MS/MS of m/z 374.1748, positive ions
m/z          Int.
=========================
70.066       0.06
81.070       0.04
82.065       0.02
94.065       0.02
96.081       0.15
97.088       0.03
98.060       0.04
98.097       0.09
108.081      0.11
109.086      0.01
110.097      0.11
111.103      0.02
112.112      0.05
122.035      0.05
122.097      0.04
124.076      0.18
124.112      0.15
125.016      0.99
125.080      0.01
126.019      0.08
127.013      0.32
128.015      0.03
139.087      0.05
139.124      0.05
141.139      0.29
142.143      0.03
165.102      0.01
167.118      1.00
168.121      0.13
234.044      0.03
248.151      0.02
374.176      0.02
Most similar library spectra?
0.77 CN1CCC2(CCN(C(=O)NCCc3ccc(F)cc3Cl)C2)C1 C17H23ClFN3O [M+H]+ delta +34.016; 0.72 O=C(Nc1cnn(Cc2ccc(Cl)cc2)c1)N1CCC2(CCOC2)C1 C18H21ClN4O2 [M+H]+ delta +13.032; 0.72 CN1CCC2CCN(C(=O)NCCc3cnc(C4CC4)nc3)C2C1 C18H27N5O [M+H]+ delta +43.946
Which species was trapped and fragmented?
[M+H]+
Predicted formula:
C19H24ClN5O
What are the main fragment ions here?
167.118 C9H15N2O+; 141.139 C8H17N2+; 125.016 C7H6Cl+; 124.112 C8H14N+; 124.076 C7H10NO+; 110.097 C7H12N+; 108.081 C7H10N+; 96.081 C6H10N+
Do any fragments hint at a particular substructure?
125.016 = chlorobenzyl, 70.066 = pyrrolinium (proline/pyrrolidine immonium)
Which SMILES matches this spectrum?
CN1CCC2(CCN(C(=O)Nc3cnn(Cc4ccc(Cl)cc4)c3)C2)C1
Which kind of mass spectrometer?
Bruker timsTOF Pro 2
CE:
40 eV
Collision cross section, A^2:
186.9
